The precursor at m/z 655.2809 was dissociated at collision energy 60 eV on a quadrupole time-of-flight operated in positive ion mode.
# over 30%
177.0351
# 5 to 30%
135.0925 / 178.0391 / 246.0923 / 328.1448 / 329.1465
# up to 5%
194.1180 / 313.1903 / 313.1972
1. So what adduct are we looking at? [2M+H]+
2. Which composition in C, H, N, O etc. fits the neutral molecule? C18H18FN3O2
3. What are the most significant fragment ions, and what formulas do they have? 246.0923 C14H13FNO2+; 177.0351 C10H6FO2+
4. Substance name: 4-[1-(5-fluoro-3-methyl-1-benzofuran-2-carbonyl)pyrrolidin-2-yl]-1-methyl-1H-pyrazole
5. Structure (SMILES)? Cc1c(C(=O)N2CCCC2c2cnn(C)c2)oc2ccc(F)cc12
